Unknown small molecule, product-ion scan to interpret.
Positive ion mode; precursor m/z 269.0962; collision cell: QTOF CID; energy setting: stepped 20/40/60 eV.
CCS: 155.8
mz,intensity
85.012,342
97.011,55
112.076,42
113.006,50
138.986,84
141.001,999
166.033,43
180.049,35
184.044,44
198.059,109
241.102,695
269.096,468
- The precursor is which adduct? [M+H]+
- Which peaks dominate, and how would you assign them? 241.102 C11H17N2O2S+, 198.059 C9H12NO2S+, 141.001 C6H5O2S+, 138.986 C6H3O2S+, 85.012 C4H5S+
- Elemental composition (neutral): C12H16N2O3S
- Present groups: carboxylic acid, lactam, tertiary amine, piperazine, thiophene
- Output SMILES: CC1(C)C(=O)NCCN1Cc1ccsc1C(=O)O
- Name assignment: 3-[(2,2-dimethyl-3-oxopiperazin-1-yl)methyl]thiophene-2-carboxylic acid
